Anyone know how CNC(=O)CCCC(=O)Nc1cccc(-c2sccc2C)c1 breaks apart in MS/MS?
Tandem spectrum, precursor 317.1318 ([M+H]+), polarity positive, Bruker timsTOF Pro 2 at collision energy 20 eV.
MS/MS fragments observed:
100.0760 25 C5H10NO+
128.0711 100 C6H10NO2+
258.0955 6 C15H16NOS+
286.0901 26 C16H16NO2S+
CCS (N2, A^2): 182.4
